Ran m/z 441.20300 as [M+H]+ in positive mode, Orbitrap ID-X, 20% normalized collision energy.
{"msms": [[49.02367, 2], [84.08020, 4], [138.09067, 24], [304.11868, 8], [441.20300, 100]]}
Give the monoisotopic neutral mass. 440.1961
Formula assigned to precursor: C25H25N6O2+
Which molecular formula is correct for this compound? C25H24N6O2
Rings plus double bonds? 17
What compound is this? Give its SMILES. C=CC(=O)N1CCCC(n2nc(-c3ccc(Oc4ccccc4)cc3)c3c(N)ncnc32)C1
Name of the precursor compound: Ibrutinib
